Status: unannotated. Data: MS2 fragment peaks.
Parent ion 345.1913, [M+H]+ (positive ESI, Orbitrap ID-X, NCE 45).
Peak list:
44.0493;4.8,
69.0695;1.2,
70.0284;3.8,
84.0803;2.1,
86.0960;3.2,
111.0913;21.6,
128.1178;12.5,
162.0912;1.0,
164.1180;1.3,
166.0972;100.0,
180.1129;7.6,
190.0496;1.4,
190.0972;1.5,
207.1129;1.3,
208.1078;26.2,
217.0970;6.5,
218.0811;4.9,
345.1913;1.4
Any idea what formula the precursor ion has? C18H25N4O3+. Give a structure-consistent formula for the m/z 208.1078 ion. C10H14N3O2+. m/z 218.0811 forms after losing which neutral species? C6H13N3. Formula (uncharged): C18H24N4O3. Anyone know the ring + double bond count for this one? 9. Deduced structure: CCOc1ccc(NC(=O)C2CC(=O)NC(N3CCCCC3)=N2)cc1.
